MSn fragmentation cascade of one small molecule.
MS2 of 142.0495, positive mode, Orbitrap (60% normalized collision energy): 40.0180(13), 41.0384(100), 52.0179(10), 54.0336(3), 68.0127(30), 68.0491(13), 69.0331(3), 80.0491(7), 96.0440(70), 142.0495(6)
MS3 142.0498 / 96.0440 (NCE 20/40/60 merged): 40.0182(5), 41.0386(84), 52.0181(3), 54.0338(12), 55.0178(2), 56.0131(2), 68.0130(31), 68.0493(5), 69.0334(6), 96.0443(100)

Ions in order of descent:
C6H8NO3+, minus CH2O2 gives C5H6NO+
What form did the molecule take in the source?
[M+H]+
Which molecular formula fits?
C6H7NO3
SMILES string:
CCc1nc(C(=O)O)co1
Which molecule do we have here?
2-ethyl-1,3-oxazole-4-carboxylic acid
